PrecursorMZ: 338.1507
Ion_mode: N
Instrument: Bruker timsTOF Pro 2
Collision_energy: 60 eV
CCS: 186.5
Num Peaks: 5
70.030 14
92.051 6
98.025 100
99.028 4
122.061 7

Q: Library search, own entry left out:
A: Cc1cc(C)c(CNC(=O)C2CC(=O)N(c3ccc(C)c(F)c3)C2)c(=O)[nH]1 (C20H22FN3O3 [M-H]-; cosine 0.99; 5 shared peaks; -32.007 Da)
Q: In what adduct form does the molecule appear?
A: [M-H]-
Q: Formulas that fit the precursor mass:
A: C19H21N3O3 (-0.9 ppm), C11H25N5O5S (+1.0 ppm), C9H22ClF4N7 (+5.4 ppm), C11H22FN5O6 (+7.6 ppm); 45 CHNOPSFCl formulas within 10 ppm
Q: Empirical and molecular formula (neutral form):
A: C19H21N3O3
Q: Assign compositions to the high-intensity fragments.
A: 122.061 C7H8NO-, 98.025 C4H4NO2-, 92.051 C6H6N-, 70.030 C3H4NO-
Q: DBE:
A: 11
Q: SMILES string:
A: Cc1cc(C)c(CNC(=O)C2CC(=O)N(c3ccccc3)C2)c(=O)[nH]1
